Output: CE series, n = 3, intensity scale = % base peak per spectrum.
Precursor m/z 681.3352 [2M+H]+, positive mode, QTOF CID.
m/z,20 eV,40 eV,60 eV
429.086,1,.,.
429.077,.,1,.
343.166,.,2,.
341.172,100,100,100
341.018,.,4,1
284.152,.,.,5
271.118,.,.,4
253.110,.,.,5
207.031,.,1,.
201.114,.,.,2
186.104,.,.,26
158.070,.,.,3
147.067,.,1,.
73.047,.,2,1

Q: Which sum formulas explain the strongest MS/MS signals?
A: 341.172 C17H21N6O2+, 186.104 C11H12N3+
Q: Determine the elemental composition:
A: C17H20N6O2
Q: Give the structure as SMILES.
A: Cn1c(N2CCC(Nc3nc4ccccc4[nH]3)C2)cc(=O)n(C)c1=O
Q: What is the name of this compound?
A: 6-[(3R)-3-[(1H-1,3-benzodiazol-2-yl)amino]pyrrolidin-1-yl]-1,3-dimethyl-1,2,3,4-tetrahydropyrimidine-2,4-dione
